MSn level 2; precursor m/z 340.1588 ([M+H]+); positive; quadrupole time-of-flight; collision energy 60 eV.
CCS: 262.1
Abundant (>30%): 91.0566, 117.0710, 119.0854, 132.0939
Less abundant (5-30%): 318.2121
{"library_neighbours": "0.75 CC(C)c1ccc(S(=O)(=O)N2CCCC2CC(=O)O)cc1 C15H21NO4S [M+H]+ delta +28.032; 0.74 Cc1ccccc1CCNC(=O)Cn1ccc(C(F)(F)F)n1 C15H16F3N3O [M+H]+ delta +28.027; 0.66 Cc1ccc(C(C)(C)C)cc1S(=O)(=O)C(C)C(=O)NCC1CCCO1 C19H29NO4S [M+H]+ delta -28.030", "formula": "C17H25NO4S", "fragments": "132.0939 C10H12+; 119.0854 C9H11+; 117.0710 C9H9+", "groups": "ester; sulfone; tertiary amine; benzene ring", "smiles": "CC(C)(C)c1ccc(COC(=O)CN2CCS(=O)(=O)CC2)cc1"}
